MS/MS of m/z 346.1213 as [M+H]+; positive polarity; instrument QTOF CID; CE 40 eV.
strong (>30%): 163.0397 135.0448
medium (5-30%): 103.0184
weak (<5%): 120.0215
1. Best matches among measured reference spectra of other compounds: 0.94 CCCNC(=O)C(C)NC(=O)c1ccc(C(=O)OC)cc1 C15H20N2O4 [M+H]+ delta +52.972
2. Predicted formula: C19H20ClNO3
3. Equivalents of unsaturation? 10
4. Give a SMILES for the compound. O(C)C(=O)c1cccc(C(=O)Nc2c(CC)ccc(Cl)c2CC)c1
5. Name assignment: methyl 3-[(3-chloro-2,6-diethylphenyl)carbamoyl]benzoate
